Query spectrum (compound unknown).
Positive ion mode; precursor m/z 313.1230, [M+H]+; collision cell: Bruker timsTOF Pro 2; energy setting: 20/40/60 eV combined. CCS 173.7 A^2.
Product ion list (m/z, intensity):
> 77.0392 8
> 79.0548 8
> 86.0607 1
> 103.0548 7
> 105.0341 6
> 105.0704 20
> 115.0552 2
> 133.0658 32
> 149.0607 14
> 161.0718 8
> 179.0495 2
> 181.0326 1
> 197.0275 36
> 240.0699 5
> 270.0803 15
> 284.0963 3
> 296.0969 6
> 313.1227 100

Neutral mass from [M+H]+: 313.1230 - 1.0073 = 312.1157 Da.
50 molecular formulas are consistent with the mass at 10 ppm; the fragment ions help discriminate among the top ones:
C12H14F2N6O2 +3.5 ppm, 100%
C14H20N2O4S +4.3 ppm, 100%
C15H13FN6O +7.2 ppm, 92%
Peak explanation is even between C14H20N2O4S and C12H14F2N6O2. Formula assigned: C14H20N2O4S (+4.3 ppm, RDBE 6).
Annotated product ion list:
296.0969 C14H18NO4S+, loss of ammonia (H3N)
270.0803 C12H16NO4S+, loss of C2H5N
197.0275 C9H9O3S+, loss of C5H12N2O
133.0658 C9H9O+, loss of C5H12N2O3S
105.0704 C8H9+, loss of C6H12N2O4S
105.0341 C7H5O+, loss of C7H16N2O3S
103.0548 C8H7+, loss of C6H14N2O4S
79.0548 C6H7+, loss of C8H14N2O4S
77.0392 C6H5+, loss of C8H16N2O4S; phenyl
On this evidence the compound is 1-[4-(3,4-dihydro-2H-1-benzopyran-6-sulfonyl)morpholin-2-yl]methanamine (C14H20N2O4S), SMILES N1(S(=O)(=O)c2ccc3c(c2)CCCO3)CCOC(CN)C1.
